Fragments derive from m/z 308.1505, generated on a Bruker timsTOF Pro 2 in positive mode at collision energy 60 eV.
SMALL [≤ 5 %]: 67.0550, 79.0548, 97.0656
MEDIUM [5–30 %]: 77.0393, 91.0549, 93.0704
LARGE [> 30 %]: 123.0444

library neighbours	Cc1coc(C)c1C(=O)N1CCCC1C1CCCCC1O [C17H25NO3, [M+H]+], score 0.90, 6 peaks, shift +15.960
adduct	[M+H]+
formula	C16H21NO5
fragments	123.0444 C7H7O2+, 91.0549 C7H7+, 77.0393 C6H5+
smiles	Cc1coc(C)c1C(=O)NC1CCOC2(C1)CC(C(=O)O)C2
